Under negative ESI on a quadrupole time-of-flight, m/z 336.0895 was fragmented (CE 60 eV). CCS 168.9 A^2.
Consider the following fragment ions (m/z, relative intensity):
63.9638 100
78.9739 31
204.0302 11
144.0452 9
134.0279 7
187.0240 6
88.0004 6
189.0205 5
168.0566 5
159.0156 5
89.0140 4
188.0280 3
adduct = [M-H]-
formula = C14H18F3NO3S
smiles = CC(C)(CS(=O)(=O)NC1c2ccccc2CC1O)C(F)(F)F
